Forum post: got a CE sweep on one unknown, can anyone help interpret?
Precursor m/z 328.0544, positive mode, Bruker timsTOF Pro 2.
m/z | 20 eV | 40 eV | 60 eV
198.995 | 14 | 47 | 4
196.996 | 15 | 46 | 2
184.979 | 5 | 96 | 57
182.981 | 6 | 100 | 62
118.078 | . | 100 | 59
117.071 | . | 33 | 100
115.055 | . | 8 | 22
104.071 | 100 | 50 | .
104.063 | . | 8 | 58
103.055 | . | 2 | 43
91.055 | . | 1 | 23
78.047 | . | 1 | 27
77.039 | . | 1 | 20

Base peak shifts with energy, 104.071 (C4H10NO2+) first, then 117.071 (C9H9+) at the top of the ramp.
- Ion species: [M+H]+
- Peak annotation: 196.996 C9H10Br+, 182.981 C8H8Br+, 118.078 C9H10+, 117.071 C9H9+, 115.055 C9H7+, 104.071 C4H10NO2+, 104.063 C8H8+, 103.055 C8H7+
- Write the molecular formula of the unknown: C14H18BrNO3
- Which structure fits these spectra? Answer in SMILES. COC(=O)C(C)NC(=O)CCc1ccc(Br)c(C)c1
